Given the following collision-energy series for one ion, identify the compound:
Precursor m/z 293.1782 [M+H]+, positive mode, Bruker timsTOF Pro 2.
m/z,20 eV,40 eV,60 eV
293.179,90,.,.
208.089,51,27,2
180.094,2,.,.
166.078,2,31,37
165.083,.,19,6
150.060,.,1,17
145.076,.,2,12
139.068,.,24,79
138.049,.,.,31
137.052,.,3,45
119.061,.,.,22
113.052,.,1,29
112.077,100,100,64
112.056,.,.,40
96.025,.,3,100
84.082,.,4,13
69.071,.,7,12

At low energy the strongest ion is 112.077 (C6H10NO+), but at high energy 96.025 (C5H3FN+) outgrows it.
{"formula": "C15H21FN4O", "smiles": "O=C(N1CCCCC1)N1CCN(c2ncccc2F)CC1"}
